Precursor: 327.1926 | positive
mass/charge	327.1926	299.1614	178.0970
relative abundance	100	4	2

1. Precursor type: [M+H]+
2. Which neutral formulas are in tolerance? C17H22N6O (-0.6 ppm), C16H32ClFOS (+2.1 ppm), C15H32FO2PS (+2.6 ppm); 17 CHNOPSFCl formulas within 5 ppm
3. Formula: C17H22N6O
4. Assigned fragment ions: 299.1614 C15H19N6O+
5. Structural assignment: C1CC(c2cc(N3CCN(c4cc(OC)ncn4)CC3)ncn2)C1
6. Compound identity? 4-cyclobutyl-6-[4-(6-methoxypyrimidin-4-yl)piperazin-1-yl]pyrimidine
7. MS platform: Orbitrap ID-X
8. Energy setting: NCE 20%
